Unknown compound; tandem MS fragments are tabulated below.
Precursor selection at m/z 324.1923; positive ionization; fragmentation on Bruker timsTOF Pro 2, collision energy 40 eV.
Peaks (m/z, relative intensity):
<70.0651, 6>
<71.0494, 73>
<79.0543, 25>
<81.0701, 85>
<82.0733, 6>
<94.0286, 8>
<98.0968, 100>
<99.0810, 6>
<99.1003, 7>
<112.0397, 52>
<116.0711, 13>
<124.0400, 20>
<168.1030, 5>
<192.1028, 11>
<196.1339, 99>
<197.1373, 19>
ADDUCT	[M+H]+
FORMULA	C16H25N3O4
SMILES	C1COC(C(=O)NCC2(CCNC(=O)C3CC3C(N)=O)CC2)C1
